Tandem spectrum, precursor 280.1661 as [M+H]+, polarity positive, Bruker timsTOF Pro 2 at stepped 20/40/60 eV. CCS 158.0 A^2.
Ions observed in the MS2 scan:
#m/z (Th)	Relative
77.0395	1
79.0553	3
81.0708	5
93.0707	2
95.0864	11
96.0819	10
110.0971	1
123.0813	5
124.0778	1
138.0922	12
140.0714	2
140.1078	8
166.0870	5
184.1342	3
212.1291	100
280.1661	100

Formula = C14H21N3O3
Smiles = O=C(O)CCC1CCCN(C(=O)CCn2ccnc2)C1
Name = 3-{1-[3-(1H-imidazol-1-yl)propanoyl]piperidin-3-yl}propanoic acid
